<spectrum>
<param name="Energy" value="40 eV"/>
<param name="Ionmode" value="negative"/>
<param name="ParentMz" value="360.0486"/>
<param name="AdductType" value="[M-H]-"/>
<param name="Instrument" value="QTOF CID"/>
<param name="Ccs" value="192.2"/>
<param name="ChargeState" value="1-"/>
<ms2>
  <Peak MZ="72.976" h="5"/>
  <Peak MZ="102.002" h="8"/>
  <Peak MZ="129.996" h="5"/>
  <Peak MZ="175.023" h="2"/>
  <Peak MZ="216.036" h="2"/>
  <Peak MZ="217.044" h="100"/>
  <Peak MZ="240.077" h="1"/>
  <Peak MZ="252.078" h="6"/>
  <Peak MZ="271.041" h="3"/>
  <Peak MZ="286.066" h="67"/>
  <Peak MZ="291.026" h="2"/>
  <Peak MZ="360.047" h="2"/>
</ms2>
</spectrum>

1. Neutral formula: C16H15N3O3S2
2. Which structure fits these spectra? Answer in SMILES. O=C(CN1CSCC1=O)Nc1nc(-c2ccc3c(c2)CCO3)cs1
